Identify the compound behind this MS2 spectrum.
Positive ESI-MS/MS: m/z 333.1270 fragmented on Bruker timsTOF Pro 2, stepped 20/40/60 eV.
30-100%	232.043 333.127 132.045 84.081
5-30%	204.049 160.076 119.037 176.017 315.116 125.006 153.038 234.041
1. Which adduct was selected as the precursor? [M+H]+
2. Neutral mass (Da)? 332.1195
3. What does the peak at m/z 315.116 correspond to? C17H19N2O2S+
4. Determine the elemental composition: C17H20N2O3S
5. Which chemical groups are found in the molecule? amide; alcohol; benzene ring; piperidine; thiazole
6. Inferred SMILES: CCOc1ccc(-c2nc(C(=O)N3CCCC(O)C3)cs2)cc1
